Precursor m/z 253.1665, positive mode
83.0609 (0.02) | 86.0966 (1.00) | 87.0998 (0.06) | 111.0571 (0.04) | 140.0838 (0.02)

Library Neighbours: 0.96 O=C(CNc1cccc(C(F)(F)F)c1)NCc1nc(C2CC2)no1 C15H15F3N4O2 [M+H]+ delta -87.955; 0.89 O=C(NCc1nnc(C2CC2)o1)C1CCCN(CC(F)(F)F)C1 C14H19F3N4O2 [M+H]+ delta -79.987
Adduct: [M+H]+
Candidate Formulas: C12H20N4O2 (+2.4 ppm), C10H25N2O3P (-4.2 ppm), C11H25ClN2O2 (-4.9 ppm); 6 CHNOPSFCl formulas within 10 ppm
Formula: C12H20N4O2
Smiles: CC(C)N(C)CC(=O)NCc1nc(C2CC2)no1
Name: N-[(3-cyclopropyl-1,2,4-oxadiazol-5-yl)methyl]-2-[methyl(propan-2-yl)amino]acetamide
Instrument: Bruker timsTOF Pro 2
Collision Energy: 40 eV
Ccs: 166.0
